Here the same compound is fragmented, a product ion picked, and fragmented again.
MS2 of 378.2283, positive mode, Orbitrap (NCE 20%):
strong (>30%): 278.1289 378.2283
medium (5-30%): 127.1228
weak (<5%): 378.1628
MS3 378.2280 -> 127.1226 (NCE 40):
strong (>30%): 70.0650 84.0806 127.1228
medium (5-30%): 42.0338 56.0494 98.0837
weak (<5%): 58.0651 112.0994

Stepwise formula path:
C22H28N5O+ -(C15H13N3O)-> C7H15N2+
Q: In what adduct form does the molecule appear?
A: [M+H]+
Q: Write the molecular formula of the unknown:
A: C22H27N5O
Q: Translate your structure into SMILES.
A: COc1ccc(-c2nc(NCCN3CCN(C)CC3)c3ccccc3n2)cc1
